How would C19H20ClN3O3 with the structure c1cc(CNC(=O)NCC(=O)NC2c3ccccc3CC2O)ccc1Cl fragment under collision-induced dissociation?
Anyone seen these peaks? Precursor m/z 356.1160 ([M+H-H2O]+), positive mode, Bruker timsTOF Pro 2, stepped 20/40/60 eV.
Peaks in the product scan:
• 79.0544 [3] C6H7+
• 105.0704 [12] C8H9+
• 115.0546 [84] C9H7+
• 125.0156 [17] C7H6Cl+
• 132.0813 [39] C9H10N+
• 133.0652 [42] C9H9O+
• 158.0602 [4] C10H8NO+
• 160.0758 [3] C10H10NO+
• 189.1027 [100] C11H13N2O+
• 215.0818 [27] C12H11N2O2+
• 356.1167 [13] C19H19ClN3O2+
Collision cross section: 182.5
